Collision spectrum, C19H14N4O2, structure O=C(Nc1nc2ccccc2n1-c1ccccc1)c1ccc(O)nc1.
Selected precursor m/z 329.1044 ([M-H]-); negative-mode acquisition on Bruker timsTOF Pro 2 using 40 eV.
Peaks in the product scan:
add_peak(94.030, 100) = C5H4NO-
add_peak(142.040, 25) = C8H4N3-
add_peak(208.088, 999) = C13H10N3-
add_peak(209.087, 100)
add_peak(210.067, 79)
add_peak(234.068, 22) = C14H8N3O-
add_peak(235.064, 40) = C13H7N4O-
add_peak(286.100, 104)
